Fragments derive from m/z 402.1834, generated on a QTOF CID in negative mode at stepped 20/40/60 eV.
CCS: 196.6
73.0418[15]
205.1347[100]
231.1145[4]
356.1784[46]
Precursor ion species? [M+HCOO]-
Neutral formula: C20H24FN3O2
Formula, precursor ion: C21H25FN3O4-
Assigned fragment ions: 356.1784 C20H23FN3O2-; 205.1347 C12H17N2O-; 73.0418 C2H5N2O-
SMILES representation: C(NC(=O)NCC(=O)NC(C)c1cc(C)ccc1C)c1ccc(F)cc1
Assigned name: N-[1-(2,5-dimethylphenyl)ethyl]-2-({[(4-fluorophenyl)methyl]carbamoyl}amino)acetamide
